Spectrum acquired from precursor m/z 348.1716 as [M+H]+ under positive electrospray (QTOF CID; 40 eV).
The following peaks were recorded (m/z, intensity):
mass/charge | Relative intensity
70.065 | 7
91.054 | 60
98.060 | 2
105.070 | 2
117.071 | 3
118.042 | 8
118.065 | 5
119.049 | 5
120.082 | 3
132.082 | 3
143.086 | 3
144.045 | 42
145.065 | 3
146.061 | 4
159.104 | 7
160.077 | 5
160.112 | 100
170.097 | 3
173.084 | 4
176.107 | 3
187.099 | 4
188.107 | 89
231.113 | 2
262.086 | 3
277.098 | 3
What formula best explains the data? C21H21N3O2
Connectivity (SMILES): O=C(NCc1ccc(C(=O)N2CCCC2)cc1)c1c[nH]c2ccccc12
